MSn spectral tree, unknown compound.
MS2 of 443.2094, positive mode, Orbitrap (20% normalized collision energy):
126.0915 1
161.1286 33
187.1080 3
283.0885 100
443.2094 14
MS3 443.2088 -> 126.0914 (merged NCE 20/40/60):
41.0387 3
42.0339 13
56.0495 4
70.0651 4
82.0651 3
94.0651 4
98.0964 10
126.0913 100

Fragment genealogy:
C23H28FN4O4+ -(C16H16FN3O3)-> C7H12NO+
ADDUCT	[M+H]+
FORMULA	C23H27FN4O4
SMILES	Cc1[nH]c(C=C2C(=O)Nc3ccc(F)cc32)c(C)c1C(=O)NCC(O)CN1CCOCC1
